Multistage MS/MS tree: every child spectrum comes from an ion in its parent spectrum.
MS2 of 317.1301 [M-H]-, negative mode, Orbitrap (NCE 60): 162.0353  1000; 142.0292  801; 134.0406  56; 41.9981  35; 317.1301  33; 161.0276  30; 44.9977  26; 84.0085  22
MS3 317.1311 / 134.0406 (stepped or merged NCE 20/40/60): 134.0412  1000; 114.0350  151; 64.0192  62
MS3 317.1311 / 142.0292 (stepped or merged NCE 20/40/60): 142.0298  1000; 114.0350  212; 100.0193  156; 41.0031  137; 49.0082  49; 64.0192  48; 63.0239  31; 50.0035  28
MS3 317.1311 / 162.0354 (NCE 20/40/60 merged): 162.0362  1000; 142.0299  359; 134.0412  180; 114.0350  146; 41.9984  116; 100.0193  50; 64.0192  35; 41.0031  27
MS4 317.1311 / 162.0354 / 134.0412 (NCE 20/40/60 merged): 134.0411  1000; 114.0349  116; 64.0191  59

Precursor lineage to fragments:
C17H18FN2O3-, minus C9H13NO3 gives C8H5FN-
C17H18FN2O3-, minus C8H14FNO2 gives C9H4NO-
1. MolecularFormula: C17H19FN2O3
2. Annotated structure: CCC1(C)COCCN1C(=O)c1cc(=O)[nH]c2ccc(F)cc12
